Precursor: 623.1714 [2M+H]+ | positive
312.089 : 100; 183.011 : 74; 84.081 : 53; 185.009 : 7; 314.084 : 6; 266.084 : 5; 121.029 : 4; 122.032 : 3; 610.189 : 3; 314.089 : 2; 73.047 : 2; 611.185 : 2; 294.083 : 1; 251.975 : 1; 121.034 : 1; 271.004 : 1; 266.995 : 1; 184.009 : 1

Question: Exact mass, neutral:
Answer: 311.0827
Question: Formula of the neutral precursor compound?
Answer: C14H17NO5S
Question: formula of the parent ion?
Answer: C28H35N2O10S2+
Question: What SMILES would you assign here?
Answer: C(=O)(c1ccc(S(C)(=O)=O)cc1)N(C1CC1)C(C)C(=O)O
Question: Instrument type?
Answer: Bruker timsTOF Pro 2
Question: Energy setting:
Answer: 20/40/60 eV combined
Question: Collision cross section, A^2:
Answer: 231.9
